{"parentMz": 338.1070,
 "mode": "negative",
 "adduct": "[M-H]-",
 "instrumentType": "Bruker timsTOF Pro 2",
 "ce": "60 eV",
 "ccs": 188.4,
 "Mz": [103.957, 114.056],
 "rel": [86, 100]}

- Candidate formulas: C16H21NO5S (+0.7 ppm), C8H21Cl2F2N7O (-2.9 ppm), C20H21NS2 (+8.1 ppm), C12H22F5NS2 (+8.5 ppm); 65 CHNOPSFCl formulas within 10 ppm
- Give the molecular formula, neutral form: C16H21NO5S
- Fragment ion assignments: 114.056 C5H8NO2-, 103.957 C2O3S-
- Going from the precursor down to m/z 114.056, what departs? C11H12O3S
- Proposed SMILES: C1CCC(C(=O)O)N1C(=O)CS(=O)(=O)CCCc1ccccc1
